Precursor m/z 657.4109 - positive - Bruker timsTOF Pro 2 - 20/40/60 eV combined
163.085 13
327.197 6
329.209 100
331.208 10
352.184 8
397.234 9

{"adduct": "[2M+H]+", "neutral_mass": "328.2012", "formula": "C17H24N6O", "precursor_ion": "C34H49N12O2+", "fragments": "329.209 C17H25N6O+, 163.085 C9H11N2O+", "smiles": "CC(C)Nc1ccc(C(=O)N2CCN(c3cnn(C)c3)CC2)cn1"}
